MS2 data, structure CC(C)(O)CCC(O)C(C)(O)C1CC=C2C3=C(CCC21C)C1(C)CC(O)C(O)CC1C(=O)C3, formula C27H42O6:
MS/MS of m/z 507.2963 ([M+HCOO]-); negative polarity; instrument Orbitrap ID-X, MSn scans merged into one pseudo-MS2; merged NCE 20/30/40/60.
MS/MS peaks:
m/z:507.2944; rel:295 / m/z:461.2908; rel:576; label:C27H41O6- / m/z:301.1805; rel:747; label:C19H25O3- / m/z:249.1283; rel:147; label:C18H17O- / m/z:159.1023; rel:706; label:C8H15O3- / m/z:83.0501; rel:641; label:C5H7O- / m/z:71.0502; rel:139; label:C4H7O- / m/z:44.9976; rel:1000
